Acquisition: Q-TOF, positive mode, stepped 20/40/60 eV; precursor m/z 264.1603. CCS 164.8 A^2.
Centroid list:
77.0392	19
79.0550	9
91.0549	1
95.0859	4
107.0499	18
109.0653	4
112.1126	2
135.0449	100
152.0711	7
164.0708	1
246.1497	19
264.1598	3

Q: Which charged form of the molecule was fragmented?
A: [M+H]+
Q: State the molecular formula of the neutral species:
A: C15H21NO3
Q: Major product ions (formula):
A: 246.1497 C15H20NO2+; 135.0449 C8H7O2+; 107.0499 C7H7O+; 79.0550 C6H7+; 77.0392 C6H5+
Q: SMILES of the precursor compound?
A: Cc1ccc(C(=O)NCC(O)C2CCCC2)cc1O
